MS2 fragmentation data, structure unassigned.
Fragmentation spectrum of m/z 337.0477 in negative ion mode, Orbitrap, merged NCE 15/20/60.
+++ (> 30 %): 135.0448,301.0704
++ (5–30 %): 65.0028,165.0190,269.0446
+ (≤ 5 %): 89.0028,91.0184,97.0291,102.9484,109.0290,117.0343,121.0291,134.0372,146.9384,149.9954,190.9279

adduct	[M+Cl]-
formula	C16H14O6
name	Blumeatin
smiles	COc1cc(O)c2c(c1)OC(c1cc(O)cc(O)c1)CC2=O
